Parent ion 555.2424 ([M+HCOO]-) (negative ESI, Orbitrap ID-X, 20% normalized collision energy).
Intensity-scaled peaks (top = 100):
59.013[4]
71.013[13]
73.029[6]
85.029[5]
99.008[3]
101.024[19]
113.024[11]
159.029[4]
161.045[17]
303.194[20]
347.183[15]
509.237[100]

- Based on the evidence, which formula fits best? C26H38O10
- Tentative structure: C=C1CCC2C(C)(COC3OC(CO)C(O)C(O)C3O)C(O)CCC2(C)C1C(=O)CC1=CCOC1=O
